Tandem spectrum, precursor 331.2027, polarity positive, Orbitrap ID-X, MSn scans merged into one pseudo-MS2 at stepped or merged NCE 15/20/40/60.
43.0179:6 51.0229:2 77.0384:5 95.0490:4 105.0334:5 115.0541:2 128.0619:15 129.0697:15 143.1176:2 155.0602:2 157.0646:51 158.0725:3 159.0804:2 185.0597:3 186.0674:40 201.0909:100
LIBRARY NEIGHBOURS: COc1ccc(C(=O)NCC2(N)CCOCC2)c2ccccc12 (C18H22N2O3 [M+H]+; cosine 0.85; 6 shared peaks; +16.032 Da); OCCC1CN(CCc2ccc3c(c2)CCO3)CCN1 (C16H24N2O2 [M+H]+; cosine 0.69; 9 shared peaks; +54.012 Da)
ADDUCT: [M+H]+
FORMULA: C19H26N2O3
RDBE: 8
NAME: 1-{4-[5-({[2-(morpholin-4-yl)ethyl]amino}methyl)furan-2-yl]phenyl}ethanol
SMILES: CC(O)c1ccc(-c2ccc(CNCCN3CCOCC3)o2)cc1
